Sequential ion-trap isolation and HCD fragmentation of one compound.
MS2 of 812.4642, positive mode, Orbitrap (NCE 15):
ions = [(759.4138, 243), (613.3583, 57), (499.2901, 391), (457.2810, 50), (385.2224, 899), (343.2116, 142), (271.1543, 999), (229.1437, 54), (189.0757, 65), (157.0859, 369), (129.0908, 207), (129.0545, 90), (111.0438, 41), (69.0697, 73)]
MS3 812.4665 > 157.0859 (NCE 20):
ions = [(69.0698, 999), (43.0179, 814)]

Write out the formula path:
C38H70NO17+ -(C30H57NO14)-> C8H13O3+
1. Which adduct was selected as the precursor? [M+NH4]+
2. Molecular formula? C38H66O17
3. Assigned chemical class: Organic acids and derivatives > Carboxylic acids and derivatives > Hexacarboxylic acids and derivatives
4. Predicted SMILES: CCC(C)C(OC(C)=O)C(=O)OC(C(=O)OC(C(=O)OC(C(=O)OC(C(=O)OCC(O)C(O)C(O)C(O)CO)C(C)CC)C(C)CC)C(C)CC)C(C)CC
